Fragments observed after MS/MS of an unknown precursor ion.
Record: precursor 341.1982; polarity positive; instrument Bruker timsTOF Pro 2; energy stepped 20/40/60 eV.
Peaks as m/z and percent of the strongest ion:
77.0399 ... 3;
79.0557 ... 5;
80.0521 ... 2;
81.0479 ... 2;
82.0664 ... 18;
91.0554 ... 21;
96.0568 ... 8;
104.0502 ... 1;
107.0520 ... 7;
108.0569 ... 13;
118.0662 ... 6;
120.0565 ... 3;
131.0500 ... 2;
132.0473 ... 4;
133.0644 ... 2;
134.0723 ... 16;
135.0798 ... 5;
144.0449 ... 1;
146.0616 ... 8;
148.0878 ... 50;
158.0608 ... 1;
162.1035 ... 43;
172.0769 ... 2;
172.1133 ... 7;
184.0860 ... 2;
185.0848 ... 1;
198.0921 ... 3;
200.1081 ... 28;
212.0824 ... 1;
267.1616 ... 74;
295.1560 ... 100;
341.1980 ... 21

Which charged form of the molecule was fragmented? [M+H]+
What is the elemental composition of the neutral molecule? C19H24N4O2
What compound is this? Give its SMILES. CCOC(C(=O)N1CCC(Nc2cccnn2)CC1)c1ccccc1
